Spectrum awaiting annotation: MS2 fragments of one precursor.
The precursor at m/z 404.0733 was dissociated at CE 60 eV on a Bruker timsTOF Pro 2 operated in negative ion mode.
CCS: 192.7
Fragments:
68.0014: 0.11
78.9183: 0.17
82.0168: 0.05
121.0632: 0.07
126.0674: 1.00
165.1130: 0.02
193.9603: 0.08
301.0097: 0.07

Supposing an [M-H]- ion, M works out to 404.0733 + 1.0073 = 405.0806 Da.
Elemental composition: C17H20BrN5O2, +1.3 ppm, RDBE 10.
Taking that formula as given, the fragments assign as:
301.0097 C13H10BrN4-, loss of C4H9NO2
193.9603 C8H5BrN-, loss of C9H14N4O2
126.0674 C5H8N3O-, loss of C12H11BrN2O
78.9183 Br-, loss of C17H19N5O2; bromide
68.0014 C2N2O-, loss of C15H19BrN3O
Structural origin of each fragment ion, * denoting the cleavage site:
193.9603 *c1cc2ccc(Br)cc2[nH]1
126.0674 *c1noc(CN(C)C)n1
68.0014 *c1noc(*)n1
Conclusion: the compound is CN(C)Cc1nc(C(C)(C)NC(=O)c2cc3ccc(Br)cc3[nH]2)no1, formula C17H20BrN5O2.
